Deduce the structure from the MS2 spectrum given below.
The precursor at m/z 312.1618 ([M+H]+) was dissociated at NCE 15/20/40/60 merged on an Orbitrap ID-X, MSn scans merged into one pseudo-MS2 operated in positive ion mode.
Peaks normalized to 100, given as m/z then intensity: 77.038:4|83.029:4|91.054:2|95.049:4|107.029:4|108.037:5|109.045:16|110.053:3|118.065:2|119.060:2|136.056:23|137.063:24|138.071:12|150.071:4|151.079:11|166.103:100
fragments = 166.103 C10H13FN+; 138.071 C8H9FN+; 137.063 C8H8FN+; 136.056 C8H7FN+; 109.045 C7H6F+
diagnostic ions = 109.045 = fluorobenzyl; 77.038 = phenyl
formula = C17H18FN5
rdbe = 11
groups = aniline nitrogen, benzene ring, aryl fluoride
smiles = CCc1cc(NC(C)c2nnnn2-c2ccccc2)ccc1F
